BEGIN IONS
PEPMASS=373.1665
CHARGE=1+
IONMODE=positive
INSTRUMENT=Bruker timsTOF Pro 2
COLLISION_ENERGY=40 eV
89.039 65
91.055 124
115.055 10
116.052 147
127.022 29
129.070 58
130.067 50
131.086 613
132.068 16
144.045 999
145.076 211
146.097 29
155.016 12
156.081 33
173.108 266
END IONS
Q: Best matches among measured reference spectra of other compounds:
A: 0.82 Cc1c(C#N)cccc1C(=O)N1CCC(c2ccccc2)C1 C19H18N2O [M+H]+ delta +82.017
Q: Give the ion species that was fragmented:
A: [M+H]+
Q: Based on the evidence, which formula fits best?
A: C22H20N4O2
Q: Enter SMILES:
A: O=C(NCc1nc(C2CCCc3ccccc32)no1)c1cc2ccccc2[nH]1
